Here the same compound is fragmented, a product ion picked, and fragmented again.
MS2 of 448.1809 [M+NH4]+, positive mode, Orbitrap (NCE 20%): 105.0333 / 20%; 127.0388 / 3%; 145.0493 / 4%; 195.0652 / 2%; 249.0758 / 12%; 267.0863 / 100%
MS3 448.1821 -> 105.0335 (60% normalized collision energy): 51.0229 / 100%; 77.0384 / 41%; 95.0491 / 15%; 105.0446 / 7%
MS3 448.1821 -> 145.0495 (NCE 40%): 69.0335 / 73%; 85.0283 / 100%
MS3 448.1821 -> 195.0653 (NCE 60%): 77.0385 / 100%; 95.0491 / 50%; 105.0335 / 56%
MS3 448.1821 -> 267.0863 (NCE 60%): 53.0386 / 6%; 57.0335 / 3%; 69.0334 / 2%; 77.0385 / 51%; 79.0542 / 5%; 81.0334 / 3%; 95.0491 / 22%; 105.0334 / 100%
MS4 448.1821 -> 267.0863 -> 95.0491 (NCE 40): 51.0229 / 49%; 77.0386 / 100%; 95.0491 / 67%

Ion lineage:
C19H30NO11+ -(C12H25NO10)-> C7H5O+
C19H30NO11+ -(C13H21NO7)-> C6H9O4+
C19H30NO11+ -(C9H19NO7)-> C10H11O4+
C19H30NO11+ -(C6H15NO5)-> C13H15O6+ -(C7H8O5)-> C6H7O+
Composition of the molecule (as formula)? C19H26O11. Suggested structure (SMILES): O=C(OCC1OC(OC2COC(CO)C(O)C2O)C(O)C(O)C1O)c1ccccc1.
